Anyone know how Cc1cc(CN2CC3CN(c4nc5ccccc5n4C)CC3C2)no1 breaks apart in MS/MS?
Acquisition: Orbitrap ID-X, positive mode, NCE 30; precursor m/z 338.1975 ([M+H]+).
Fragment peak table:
58.065 88
98.060 38
108.081 999
160.087 232
191.118 58
255.161 80
338.198 361
